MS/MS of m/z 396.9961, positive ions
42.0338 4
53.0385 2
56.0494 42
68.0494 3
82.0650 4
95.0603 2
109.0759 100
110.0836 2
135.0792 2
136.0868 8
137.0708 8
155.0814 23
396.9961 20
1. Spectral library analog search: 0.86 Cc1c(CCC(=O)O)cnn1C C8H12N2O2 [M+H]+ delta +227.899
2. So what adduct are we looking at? [M+H]+
3. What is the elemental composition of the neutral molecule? C14H13BrN4O3S
4. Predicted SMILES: Cc1c(CC(=O)NS(=O)(=O)c2cc(Br)cc(C#N)c2)cnn1C
5. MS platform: Orbitrap ID-X, MSn scans merged into one pseudo-MS2
6. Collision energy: stepped or merged NCE 20/40/45/60
